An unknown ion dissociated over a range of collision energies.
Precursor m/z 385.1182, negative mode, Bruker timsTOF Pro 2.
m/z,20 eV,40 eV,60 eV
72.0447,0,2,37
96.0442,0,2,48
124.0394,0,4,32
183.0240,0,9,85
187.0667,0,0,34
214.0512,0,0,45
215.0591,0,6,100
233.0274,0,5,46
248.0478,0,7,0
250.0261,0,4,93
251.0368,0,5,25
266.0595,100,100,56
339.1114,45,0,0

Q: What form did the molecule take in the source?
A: [M+HCOO]-
Q: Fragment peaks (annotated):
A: 339.1114 C16H20ClN2O4-, 266.0595 C13H13ClNO3-, 250.0261 C12H9ClNO3-, 214.0512 C12H8NO3-, 124.0394 C6H6NO2-, 96.0442 C5H6NO-, 72.0447 C3H6NO-
Q: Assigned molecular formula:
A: C16H21ClN2O4
Q: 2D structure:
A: CNC(=O)CC1(O)CCCN(C(=O)c2cc(Cl)cc(OC)c2)C1
Q: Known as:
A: 2-[1-(3-chloro-5-methoxybenzoyl)-3-hydroxypiperidin-3-yl]-N-methylacetamide
